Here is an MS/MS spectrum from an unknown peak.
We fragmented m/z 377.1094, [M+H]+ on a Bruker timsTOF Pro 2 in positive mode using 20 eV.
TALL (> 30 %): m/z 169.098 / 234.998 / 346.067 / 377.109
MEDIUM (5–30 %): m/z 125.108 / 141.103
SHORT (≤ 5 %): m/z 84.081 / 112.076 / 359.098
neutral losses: CH5N (methylamine) to 346.067
diagnostic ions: 84.081 = tetrahydropyridinium (piperidine type)
formula: C19H21ClN2O2S
rdbe: 10
name: 1-[5-(3-chlorophenyl)-4-methylthiophene-2-carbonyl]-N-methylpiperidine-3-carboxamide
smiles: CNC(=O)C1CCCN(C(=O)c2cc(C)c(-c3cccc(Cl)c3)s2)C1
